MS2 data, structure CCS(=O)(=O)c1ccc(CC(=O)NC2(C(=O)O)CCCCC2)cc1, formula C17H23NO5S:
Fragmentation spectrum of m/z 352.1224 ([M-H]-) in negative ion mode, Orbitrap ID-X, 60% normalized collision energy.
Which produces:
116.0264 2 C8H4O-
132.0211 16
142.0867 100 C7H12NO2-
209.0269 7 C10H9O3S-
